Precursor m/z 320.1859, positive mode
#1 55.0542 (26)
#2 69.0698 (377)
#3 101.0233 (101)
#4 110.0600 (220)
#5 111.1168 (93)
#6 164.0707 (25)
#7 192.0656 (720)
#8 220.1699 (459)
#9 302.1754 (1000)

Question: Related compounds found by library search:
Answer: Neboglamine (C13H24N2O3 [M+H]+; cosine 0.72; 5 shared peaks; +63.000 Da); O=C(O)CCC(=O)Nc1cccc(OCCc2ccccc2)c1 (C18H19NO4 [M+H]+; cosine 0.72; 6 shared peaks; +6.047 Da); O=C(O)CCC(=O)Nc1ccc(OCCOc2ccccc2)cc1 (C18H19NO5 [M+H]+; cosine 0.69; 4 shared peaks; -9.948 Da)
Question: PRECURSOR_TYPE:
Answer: [M+H]+
Question: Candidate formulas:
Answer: C18H25NO4 (+0.8 ppm), C11H25N7O2S (-1.3 ppm), C16H27F2NOS (+1.5 ppm), C8H23F2N7O4 (+2.1 ppm), C12H26N5O3P (+4.1 ppm); 10 CHNOPSFCl formulas within 5 ppm
Question: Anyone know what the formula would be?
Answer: C18H25NO4
Question: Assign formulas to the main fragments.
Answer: 302.1754 C18H24NO3+, 220.1699 C14H22NO+, 192.0656 C10H10NO3+, 110.0600 C6H8NO+, 69.0698 C5H9+
Question: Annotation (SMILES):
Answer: c1cc(OCCC2CCCCC2)ccc1NC(=O)CCC(=O)O
Question: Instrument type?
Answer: Orbitrap ID-X
Question: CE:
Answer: NCE 30%
